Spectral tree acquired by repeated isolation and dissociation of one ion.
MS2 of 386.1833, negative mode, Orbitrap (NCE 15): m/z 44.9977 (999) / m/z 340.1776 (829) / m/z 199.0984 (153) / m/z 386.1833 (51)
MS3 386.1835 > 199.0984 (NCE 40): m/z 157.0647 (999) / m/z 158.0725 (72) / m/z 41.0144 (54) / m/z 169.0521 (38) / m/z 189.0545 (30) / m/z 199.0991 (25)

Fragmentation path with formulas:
C19H24N5O4- -(C8H13NO4)-> C11H11N4-
- Which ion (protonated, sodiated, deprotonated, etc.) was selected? [M+HCOO]-
- From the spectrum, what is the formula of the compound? C18H23N5O2
- Please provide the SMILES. O=C(NC1CCC(O)CC1)N1CCn2c(nnc2-c2ccccc2)C1
